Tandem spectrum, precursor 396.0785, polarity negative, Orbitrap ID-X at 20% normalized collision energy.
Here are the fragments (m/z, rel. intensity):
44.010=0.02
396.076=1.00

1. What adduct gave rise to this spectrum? [M-H]-
2. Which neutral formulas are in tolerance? C18H13ClFN7O (+0.9 ppm), C12H14F3N5O7 (+3.1 ppm), C13H21FN3O6PS (-3.8 ppm); 93 CHNOPSFCl formulas within 5 ppm
3. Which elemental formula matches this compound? C18H13ClFN7O
4. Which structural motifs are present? lactam, benzene ring, imidazole, pyrazole, pyrimidine, aryl fluoride, aryl chloride
5. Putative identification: TM-N1324
6. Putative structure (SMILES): Cc1nn(-c2ncnc3nc[nH]c23)c2c1C(c1ccc(F)cc1Cl)CC(=O)N2
